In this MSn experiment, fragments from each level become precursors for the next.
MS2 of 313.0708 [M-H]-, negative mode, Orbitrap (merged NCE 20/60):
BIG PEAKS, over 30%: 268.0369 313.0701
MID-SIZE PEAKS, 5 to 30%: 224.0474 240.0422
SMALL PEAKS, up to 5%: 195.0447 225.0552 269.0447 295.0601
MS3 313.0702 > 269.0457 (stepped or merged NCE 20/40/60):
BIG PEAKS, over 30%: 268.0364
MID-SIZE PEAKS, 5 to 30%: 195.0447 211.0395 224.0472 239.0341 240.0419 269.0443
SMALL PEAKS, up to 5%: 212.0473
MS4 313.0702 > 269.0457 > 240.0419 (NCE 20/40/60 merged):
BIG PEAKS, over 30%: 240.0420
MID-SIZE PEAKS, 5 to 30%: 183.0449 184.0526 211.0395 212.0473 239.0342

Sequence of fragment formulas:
C17H13O6- -(C2H4O)-> C15H9O5- -(CHO)-> C14H8O4-
FORMULA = C17H14O6
CLASS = Anthracenes / Anthraquinones
NP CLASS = Polyketides / Polycyclic aromatic polyketides / Anthraquinones and anthrones
SMILES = CC(O)Cc1cc(O)c2c(c1)C(=O)c1cc(O)cc(O)c1C2=O
NAME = 1,3,8-trihydroxy-6-[(2S)-2-hydroxypropyl]anthracene-9,10-dione
REPORTED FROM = Penicillium restrictum, Penicillium oxalicum, Echinaster echinophorus, Echinaster brasiliensis
